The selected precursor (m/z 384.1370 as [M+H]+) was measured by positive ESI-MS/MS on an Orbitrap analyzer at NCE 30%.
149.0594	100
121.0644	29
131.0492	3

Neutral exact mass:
383.1304
Possible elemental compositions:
C20H21N3O3S (-1.7 ppm), C13H23F5NO4P (+3.2 ppm), C17H22FN3O4S (-4.7 ppm), C11H21F4N3O7 (-4.8 ppm); 58 CHNOPSFCl formulas within 5 ppm
Proposed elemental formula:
C20H21N3O3S
Can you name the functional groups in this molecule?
amide; benzene ring; piperidine; thiophene
Proposed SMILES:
CCOc1ccccc1C(=O)N1CCC(c2nnc(-c3ccsc3)o2)CC1
